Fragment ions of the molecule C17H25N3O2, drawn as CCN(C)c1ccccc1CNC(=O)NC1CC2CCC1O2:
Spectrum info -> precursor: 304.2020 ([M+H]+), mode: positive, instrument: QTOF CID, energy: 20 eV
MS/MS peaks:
big peaks (30-100%):
148.1126 [C10H14N+] 191.1187 [C11H15N2O+] 304.2028 [C17H26N3O2+]
mid-size peaks (5-30%):
136.1126 [C9H14N+]
CCS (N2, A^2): 172.9
